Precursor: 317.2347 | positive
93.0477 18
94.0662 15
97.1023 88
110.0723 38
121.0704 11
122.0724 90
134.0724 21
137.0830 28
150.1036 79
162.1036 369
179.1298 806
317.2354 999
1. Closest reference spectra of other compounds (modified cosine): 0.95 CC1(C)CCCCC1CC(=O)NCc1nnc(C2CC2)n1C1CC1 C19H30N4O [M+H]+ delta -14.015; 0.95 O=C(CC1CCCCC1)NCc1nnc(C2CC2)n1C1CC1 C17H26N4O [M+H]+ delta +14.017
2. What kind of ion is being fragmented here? [M+H]+
3. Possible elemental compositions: C16H33N2O2P (-1.7 ppm), C18H28N4O (+3.5 ppm), C18H36S2 (+5.0 ppm), C13H28F4N4 (+7.6 ppm), C17H32O5 (+7.7 ppm); 10 CHNOPSFCl formulas within 10 ppm
4. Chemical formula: C18H28N4O
5. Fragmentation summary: 179.1298 C9H15N4+, 162.1036 C9H12N3+, 150.1036 C8H12N3+, 122.0724 C6H8N3+, 97.1023 C7H13+
6. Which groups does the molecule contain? amide
7. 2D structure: CC1(CC(=O)NCc2nnc(C3CC3)n2C2CC2)CCCCC1
8. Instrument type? Bruker timsTOF Pro 2
9. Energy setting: 20/40/60 eV combined
10. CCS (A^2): 183.8
